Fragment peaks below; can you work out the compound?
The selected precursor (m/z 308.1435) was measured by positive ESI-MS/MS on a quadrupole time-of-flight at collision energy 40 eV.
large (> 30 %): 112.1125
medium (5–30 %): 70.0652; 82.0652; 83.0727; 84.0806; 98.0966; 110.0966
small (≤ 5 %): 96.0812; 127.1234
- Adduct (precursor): [M+H]+
- How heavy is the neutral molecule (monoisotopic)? 307.1354
- Assign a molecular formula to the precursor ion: C15H22N3O2S+
- The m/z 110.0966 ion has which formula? C7H12N+
- what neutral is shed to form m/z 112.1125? C8H8N2O2S
- Indicative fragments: 84.0806 = tetrahydropyridinium (piperidine type)
- Which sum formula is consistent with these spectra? C15H21N3O2S
- Structure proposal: CN1CCC(CN(C)S(=O)(=O)c2cccc(C#N)c2)CC1
- Annotated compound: 3-cyano-N-methyl-N-[(1-methylpiperidin-4-yl)methyl]benzene-1-sulfonamide
